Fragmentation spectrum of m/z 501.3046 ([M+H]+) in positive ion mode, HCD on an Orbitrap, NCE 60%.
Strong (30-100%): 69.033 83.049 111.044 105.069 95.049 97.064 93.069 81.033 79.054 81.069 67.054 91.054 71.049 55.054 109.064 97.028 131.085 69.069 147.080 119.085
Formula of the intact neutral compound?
C26H44O9
Which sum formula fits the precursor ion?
C26H45O9+
Which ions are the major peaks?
111.044 C6H7O2+, 105.069 C8H9+, 97.064 C6H9O+, 95.049 C6H7O+, 93.069 C7H9+, 83.049 C5H7O+, 81.033 C5H5O+, 69.033 C4H5O+
Class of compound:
Fatty Acyls / Fatty acids and conjugates
Assigned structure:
CC(=CC(=O)OCCCCCCCCC(=O)O)CC1OCC(CC2OC2C(C)C(C)O)C(O)C1O
Known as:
Mupirocin
In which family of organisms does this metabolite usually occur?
Pseudomonadaceae
